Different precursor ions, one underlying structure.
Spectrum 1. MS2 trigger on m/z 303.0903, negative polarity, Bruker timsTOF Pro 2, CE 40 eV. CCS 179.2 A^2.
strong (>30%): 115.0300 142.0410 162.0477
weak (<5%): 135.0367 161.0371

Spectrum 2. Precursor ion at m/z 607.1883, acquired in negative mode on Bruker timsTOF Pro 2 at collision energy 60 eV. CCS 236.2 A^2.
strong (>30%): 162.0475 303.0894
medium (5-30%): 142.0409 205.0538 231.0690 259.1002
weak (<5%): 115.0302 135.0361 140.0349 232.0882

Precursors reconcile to 304.0976 from 303.0903 as [M-H]-; 304.0978 from 607.1883 as [2M-H]-.
Q: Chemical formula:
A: C14H13FN4O3
Q: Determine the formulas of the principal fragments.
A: from the [2M-H]- precursor, 303.0894 C14H12FN4O3-; 259.1002 C13H12FN4O-; 231.0690 C11H8FN4O-; 162.0475 C8H5FN3-; 142.0409 C8H4N3-
Q: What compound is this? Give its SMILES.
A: C1(NC(=O)c2ccc(-n3cncn3)c(F)c2)CC(C(=O)O)C1
